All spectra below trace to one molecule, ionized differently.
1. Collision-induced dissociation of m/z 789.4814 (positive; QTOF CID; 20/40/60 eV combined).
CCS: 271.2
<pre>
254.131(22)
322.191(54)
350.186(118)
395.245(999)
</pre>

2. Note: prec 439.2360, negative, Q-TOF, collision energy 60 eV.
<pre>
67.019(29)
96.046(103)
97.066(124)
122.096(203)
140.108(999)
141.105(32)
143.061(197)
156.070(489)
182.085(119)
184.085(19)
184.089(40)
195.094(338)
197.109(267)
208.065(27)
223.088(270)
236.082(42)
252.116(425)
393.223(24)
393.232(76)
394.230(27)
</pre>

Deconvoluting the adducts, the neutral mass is 394.2371 from 789.4814 as [2M+H]+, 394.2378 from 439.2360 as [M+HCOO]-.
Candidate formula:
C23H30N4O2
Note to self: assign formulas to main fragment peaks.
from the [2M+H]+ precursor, 395.245 C23H31N4O2+; 350.186 C21H24N3O2+; 322.191 C20H24N3O+
Record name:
N-{[1-(dimethylcarbamoyl)cyclopentyl]methyl}-3-phenyl-5H,6H,7H,8H-imidazo[1,5-a]pyridine-7-carboxamide
Molecular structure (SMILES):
CN(C)C(=O)C1(CNC(=O)C2CCn3c(cnc3-c3ccccc3)C2)CCCC1
